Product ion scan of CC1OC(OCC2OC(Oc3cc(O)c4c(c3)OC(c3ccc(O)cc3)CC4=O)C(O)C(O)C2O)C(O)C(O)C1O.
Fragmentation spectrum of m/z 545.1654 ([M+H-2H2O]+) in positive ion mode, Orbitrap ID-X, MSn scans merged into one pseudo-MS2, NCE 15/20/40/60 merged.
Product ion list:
> 30 % at m/z 203.0341; 305.1022; 147.0441; 91.0543.
5–30 % at m/z 131.0492; 59.0491; 159.0441; 119.0493; 202.0262; 65.0387.
≤ 5 % at m/z 201.0184; 287.0917.
